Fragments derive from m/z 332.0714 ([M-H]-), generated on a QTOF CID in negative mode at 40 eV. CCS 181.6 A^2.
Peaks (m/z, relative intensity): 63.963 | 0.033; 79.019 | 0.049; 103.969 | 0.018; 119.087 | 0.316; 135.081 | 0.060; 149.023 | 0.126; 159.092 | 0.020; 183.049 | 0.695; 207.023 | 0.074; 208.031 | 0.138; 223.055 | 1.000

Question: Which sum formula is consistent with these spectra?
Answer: C15H15N3O4S
Question: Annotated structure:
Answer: CC(C)c1ccc(S(=O)(=O)Nc2nnc(-c3ccco3)o2)cc1
